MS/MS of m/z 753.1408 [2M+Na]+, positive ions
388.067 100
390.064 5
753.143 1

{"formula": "C17H19NO4S2", "instrument": "Bruker timsTOF Pro 2", "collision_energy": "stepped 20/40/60 eV", "ccs": "261.2"}
